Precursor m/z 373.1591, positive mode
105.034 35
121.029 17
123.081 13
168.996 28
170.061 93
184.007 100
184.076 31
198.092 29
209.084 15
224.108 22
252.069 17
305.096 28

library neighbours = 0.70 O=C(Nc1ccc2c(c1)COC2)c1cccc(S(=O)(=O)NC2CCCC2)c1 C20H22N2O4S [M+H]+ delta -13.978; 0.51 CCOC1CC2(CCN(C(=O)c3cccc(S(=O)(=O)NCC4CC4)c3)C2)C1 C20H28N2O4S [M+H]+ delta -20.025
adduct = [M+H]+
formula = C20H24N2O3S
fragments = 305.096 C15H17N2O3S+; 224.108 C15H14NO+; 184.007 C7H6NO3S+; 168.996 C7H5O3S+; 105.034 C7H5O+
rdbe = 10
name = 3-(cyclopentylsulfamoyl)-N-(2,3-dimethylphenyl)benzamide
smiles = c1cc(C)c(C)c(NC(=O)c2cccc(S(=O)(=O)NC3CCCC3)c2)c1
instrument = Bruker timsTOF Pro 2
collision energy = 40 eV
ccs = 199.5
